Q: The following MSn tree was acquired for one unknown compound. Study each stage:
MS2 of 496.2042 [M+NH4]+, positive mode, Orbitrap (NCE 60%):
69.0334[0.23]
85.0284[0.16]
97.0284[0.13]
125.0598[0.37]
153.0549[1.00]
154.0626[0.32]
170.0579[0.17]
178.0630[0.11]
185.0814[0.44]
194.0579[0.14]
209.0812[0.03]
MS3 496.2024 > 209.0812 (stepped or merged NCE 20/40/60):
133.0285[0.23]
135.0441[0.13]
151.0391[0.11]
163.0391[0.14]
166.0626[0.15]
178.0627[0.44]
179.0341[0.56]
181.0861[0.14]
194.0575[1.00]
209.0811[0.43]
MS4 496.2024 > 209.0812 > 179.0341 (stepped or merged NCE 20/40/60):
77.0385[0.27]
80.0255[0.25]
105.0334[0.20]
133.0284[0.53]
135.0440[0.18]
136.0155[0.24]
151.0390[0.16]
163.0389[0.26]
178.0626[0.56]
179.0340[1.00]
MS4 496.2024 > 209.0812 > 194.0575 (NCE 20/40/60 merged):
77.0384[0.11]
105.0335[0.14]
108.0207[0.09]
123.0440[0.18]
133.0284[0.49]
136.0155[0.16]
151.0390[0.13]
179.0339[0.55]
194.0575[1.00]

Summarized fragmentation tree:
C20H34NO13+ -(C9H21NO9)-> C11H13O4+ -(C2H6)-> C9H7O4+
C20H34NO13+ -(C9H21NO9)-> C11H13O4+ -(CH3)-> C10H10O4+
- Proposed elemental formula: C20H30O13
- Compound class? Carbohydrates and carbohydrate conjugates
- Assigned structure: COc1cc(OC2OC(COC3OCC(O)(CO)C3O)C(O)C(O)C2O)cc(OC)c1OC
- Compound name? Kelampayoside A
- List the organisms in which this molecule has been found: Nauclea orientalis, Betula maximowicziana, Betula ermanii and others
